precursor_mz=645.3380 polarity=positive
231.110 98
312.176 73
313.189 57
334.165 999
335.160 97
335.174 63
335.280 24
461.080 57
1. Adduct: [2M+Na]+
2. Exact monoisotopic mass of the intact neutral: 311.1746
3. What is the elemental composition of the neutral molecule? C17H21N5O
4. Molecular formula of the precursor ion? C34H42N10NaO2+
5. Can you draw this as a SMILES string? Nc1nccc(C2CCCN(C(=O)c3cc[nH]c3C3CC3)C2)n1
6. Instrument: Bruker timsTOF Pro 2
7. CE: 40 eV
8. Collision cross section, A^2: 245.7
